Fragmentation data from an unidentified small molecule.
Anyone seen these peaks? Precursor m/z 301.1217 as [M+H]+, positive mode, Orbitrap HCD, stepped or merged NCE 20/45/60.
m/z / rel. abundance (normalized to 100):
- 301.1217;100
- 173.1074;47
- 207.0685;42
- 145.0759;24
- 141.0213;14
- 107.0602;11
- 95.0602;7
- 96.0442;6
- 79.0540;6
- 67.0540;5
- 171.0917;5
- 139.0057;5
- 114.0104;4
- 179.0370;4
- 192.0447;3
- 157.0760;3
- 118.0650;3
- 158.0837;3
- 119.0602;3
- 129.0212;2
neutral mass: 300.1142
fragments: 207.0685 C11H12ClN2+; 173.1074 C11H13N2+; 145.0759 C9H9N2+; 141.0213 C6H6ClN2+; 107.0602 C6H7N2+; 95.0602 C5H7N2+; 79.0540 C6H7+; 67.0540 C5H7+
formula: C16H17ClN4
rdbe: 10
smiles: Clc1cnccc1N1CCC2CN(c3ccccn3)CC21
